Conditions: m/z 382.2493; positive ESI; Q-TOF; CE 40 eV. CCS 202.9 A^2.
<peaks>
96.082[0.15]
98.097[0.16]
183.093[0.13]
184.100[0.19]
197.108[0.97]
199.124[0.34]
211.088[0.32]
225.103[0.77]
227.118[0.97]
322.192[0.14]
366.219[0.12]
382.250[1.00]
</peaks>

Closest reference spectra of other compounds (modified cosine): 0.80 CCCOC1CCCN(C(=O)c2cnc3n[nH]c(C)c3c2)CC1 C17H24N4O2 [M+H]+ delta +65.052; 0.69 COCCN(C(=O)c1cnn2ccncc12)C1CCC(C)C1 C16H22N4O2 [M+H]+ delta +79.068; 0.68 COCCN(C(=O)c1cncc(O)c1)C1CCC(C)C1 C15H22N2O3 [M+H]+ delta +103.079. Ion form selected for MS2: [M+H]+. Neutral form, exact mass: 381.2416. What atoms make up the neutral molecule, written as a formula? C23H31N3O2. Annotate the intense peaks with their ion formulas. 227.118 C14H15N2O+, 225.103 C14H13N2O+, 211.088 C13H11N2O+, 199.124 C13H15N2+, 197.108 C13H13N2+. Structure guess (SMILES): CCCOC1CCCN(C(=O)c2cncc(-c3ccc(N(C)C)cc3)c2)CC1. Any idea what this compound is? N,N-dimethyl-4-[5-(4-propoxyazepane-1-carbonyl)pyridin-3-yl]aniline.
